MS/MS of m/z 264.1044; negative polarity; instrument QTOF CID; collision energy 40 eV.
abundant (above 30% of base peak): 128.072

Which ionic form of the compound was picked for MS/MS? [M-H]-. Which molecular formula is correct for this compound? C14H16FNO3. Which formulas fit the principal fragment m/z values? 128.072 C6H10NO2-. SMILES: C1(NC(=O)Cc2ccc(F)cc2)(C(=O)O)CCCC1.
